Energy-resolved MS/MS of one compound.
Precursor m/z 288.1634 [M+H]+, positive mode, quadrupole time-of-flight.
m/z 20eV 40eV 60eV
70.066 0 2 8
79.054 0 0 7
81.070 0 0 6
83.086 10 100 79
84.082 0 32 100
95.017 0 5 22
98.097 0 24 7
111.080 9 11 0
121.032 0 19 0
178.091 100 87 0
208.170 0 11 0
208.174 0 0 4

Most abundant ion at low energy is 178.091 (C7H16NO2S+); at high energy it is 84.082 (C5H10N+).
Question: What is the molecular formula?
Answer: C14H25NO3S
Question: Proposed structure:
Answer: CC(CS(C)(=O)=O)N(C(=O)CC1CCCC1)C1CC1
